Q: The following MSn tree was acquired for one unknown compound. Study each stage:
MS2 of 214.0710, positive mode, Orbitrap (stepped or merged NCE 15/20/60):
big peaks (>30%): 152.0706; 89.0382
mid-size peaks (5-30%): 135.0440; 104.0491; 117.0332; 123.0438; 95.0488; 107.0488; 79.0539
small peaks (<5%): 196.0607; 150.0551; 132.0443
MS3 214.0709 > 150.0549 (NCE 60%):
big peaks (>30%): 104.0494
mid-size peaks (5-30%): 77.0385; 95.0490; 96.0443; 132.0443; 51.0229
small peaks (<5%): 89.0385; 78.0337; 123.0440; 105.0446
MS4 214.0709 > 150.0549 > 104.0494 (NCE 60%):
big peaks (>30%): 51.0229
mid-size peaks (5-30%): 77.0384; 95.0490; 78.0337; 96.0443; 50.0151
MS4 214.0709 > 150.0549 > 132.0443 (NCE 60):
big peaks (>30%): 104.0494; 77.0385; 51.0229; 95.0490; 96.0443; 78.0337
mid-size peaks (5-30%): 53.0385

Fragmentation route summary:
C9H12NO5+ -(CH4O3)-> C8H8NO2+ -(CH2O2)-> C7H6N+
C9H12NO5+ -(CH4O3)-> C8H8NO2+ -(H2O)-> C8H6NO+
1. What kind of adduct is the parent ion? [M+H]+
2. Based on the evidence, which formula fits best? C9H11NO5
3. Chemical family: Organic acids and derivatives > Carboxylic acids and derivatives > Amino acids, peptides, and analogues
4. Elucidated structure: NC(C(=O)O)C(O)c1ccc(O)c(O)c1
5. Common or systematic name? droxidopa
